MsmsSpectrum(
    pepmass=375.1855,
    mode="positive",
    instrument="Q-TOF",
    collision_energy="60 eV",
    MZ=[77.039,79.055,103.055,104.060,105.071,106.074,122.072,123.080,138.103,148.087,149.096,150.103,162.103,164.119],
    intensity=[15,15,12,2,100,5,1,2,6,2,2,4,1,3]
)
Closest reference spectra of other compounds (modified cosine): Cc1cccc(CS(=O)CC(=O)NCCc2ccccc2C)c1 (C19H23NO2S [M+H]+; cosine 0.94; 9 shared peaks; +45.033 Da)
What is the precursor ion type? [M+H]+
Which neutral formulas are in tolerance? C10H28FN8O2PS (+1.2 ppm), C19H26N4O2S (+1.5 ppm), C10H27ClN8O5 (-2.9 ppm), C17H28FN2O4P (+3.1 ppm); 78 CHNOPSFCl formulas within 10 ppm
Candidate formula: C19H26N4O2S
Which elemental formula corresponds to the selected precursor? C19H27N4O2S+
What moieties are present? sulfonamide, benzene ring, piperazine, pyrimidine
Best-matching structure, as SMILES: c1cc(C(C)C)nc(N2CCN(S(=O)(=O)Cc3cccc(C)c3)CC2)n1
Exam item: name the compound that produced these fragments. 2-{4-[(3-methylphenyl)methanesulfonyl]piperazin-1-yl}-4-(propan-2-yl)pyrimidine
